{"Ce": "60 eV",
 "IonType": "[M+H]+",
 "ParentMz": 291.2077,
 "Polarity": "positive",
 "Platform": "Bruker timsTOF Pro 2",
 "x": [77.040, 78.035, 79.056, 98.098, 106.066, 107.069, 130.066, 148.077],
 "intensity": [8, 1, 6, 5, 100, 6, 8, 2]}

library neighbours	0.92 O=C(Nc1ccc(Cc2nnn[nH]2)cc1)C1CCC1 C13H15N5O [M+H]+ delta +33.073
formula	C17H26N2O2
fragments	130.066 C9H8N+, 106.066 C7H8N+, 98.098 C6H12N+, 79.056 C6H7+, 77.040 C6H5+
smiles	c1(NC(C)=O)ccccc1CN1CCC(COCC)CC1
